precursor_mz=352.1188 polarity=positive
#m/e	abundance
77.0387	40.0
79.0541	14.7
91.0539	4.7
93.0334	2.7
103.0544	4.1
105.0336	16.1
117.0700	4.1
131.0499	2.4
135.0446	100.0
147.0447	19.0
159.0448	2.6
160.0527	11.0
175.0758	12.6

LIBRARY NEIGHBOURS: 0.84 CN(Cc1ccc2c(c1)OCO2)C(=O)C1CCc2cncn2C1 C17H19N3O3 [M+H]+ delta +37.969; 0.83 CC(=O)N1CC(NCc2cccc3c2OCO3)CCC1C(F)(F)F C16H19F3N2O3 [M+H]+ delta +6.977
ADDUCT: [M+H]+
CANDIDATE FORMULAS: C20H17NO5 (+2.4 ppm), C10H21N7O3S2 (-9.1 ppm), C18H16F3NO3 (+9.4 ppm); 85 CHNOPSFCl formulas within 10 ppm
FORMULA: C20H17NO5
PRECURSOR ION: C20H18NO5+
FRAGMENTS: 175.0758 C11H11O2+; 160.0527 C10H8O2+; 147.0447 C9H7O2+; 135.0446 C8H7O2+; 105.0336 C7H5O+; 91.0539 C7H7+; 79.0541 C6H7+; 77.0387 C6H5+
SMILES: c12cc(CNC(=O)c3cc(=O)c4cc(CC)ccc4o3)ccc1OCO2
INSTRUMENT: Bruker timsTOF Pro 2
COLLISION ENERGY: 60 eV
CCS: 191.8
